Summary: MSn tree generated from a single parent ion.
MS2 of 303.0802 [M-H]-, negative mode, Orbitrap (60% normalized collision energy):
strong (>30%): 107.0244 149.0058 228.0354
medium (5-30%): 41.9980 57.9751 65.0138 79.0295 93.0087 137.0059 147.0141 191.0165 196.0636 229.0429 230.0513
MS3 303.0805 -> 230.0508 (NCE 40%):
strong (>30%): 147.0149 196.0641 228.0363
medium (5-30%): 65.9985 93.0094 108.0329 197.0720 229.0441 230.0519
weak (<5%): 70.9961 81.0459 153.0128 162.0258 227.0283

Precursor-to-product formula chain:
C15H15N2O3S- -(C3H5O2)-> C12H10N2OS-
Question: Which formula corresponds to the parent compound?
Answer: C15H16N2O3S
Question: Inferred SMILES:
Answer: CCOC(=O)C(Sc1nc(=O)cc(C)[nH]1)c1ccccc1
Question: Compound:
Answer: ETHYL 2-[(4-HYDROXY-6-METHYLPYRIMIDIN-2-YL)SULFANYL]-2-PHENYLACETATE
